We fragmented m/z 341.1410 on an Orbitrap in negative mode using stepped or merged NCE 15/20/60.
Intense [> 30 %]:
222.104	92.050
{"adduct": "[M-H]-", "formula": "C21H18N4O", "precursor_ion": "C21H17N4O-", "fragments": "222.104 C14H12N3-; 92.050 C6H6N-", "smiles": "Cc1ccn2cc(-c3cccc(NC(=O)Nc4ccccc4)c3)nc2c1"}
